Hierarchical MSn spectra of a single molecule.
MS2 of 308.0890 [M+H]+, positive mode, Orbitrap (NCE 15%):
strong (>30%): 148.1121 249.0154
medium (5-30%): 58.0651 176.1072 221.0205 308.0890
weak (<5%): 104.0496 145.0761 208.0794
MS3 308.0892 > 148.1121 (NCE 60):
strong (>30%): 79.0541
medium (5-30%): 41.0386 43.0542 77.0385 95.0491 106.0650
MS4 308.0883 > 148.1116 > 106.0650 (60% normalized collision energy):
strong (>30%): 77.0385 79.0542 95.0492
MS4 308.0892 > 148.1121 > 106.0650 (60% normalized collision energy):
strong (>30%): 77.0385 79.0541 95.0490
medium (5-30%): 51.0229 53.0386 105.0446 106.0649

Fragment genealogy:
C14H18N3OS2+ -(C4H4N2OS2)-> C10H14N+ -(C3H6)-> C7H8N+
C14H18N3OS2+ -(C4H4N2OS2)-> C10H14N+ -(C3H6)-> C7H8N+
Chemical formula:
C14H17N3OS2
Structure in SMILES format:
Cc1nnc(SC(C(=O)NC(C)C)c2ccccc2)s1
